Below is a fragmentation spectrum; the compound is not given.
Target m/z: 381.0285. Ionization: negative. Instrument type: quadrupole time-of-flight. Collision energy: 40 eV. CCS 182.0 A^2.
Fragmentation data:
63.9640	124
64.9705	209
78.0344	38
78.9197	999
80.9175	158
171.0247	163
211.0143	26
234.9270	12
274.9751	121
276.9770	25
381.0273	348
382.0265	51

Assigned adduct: [M-H]-. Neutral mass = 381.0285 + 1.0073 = 382.0358 Da.
Elemental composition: C16H19BrN2O2S, +1.9 ppm, RDBE 8.
Product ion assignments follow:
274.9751 C10H12BrO2S-, loss of C6H6N2
78.9197 Br-, loss of C16H18N2O2S; bromide
78.0344 C5H4N-, loss of C11H14BrNO2S
64.9705 HO2S-, loss of C16H17BrN2
63.9640 O2S-, loss of C16H18BrN2
Likely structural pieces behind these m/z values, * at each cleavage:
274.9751 *S(=O)(=O)c1cc(C)c(Br)cc1C(C)C
78.0344 *c1cccnc1
It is 4-bromo-5-methyl-2-(propan-2-yl)-N-[(pyridin-3-yl)methyl]benzene-1-sulfonamide, C16H19BrN2O2S; SMILES string Cc1cc(S(=O)(=O)NCc2cccnc2)c(C(C)C)cc1Br.
